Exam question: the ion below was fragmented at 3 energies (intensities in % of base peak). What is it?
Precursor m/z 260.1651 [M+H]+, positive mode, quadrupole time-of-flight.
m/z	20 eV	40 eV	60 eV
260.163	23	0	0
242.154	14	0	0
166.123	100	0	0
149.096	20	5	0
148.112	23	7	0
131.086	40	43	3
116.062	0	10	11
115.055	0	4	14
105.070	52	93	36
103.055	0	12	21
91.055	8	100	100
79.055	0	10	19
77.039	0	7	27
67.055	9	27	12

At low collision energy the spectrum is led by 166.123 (C10H16NO+); at high energy, 91.055 (C7H7+) takes over.
Question: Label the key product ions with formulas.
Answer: 242.154 C16H20NO+; 166.123 C10H16NO+; 149.096 C10H13O+; 148.112 C10H14N+; 131.086 C10H11+; 116.062 C9H8+; 115.055 C9H7+; 105.070 C8H9+
Question: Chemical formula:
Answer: C16H21NO2
Question: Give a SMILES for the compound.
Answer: CC(c1ccccc1)C(CO)NC(=O)C1CC=CC1
Question: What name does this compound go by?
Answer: N-(1-hydroxy-3-phenylbutan-2-yl)cyclopent-3-ene-1-carboxamide
